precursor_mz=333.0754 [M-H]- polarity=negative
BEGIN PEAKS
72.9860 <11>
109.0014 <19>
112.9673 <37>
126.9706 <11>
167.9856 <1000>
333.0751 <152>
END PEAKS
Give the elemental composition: C11H13F3N6OS
Looking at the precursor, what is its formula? C11H12F3N6OS-
MS2 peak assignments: 167.9856 C3HF3N3S-
What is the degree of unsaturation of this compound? 7
Predicted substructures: urea, pyrazole, trifluoromethyl
Can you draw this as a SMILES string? s1c(NC(=O)Nc2cnn(CC(C)C)c2)nnc1C(F)(F)F
Instrument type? Bruker timsTOF Pro 2
Energy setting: stepped 20/40/60 eV
CCS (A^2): 176.0
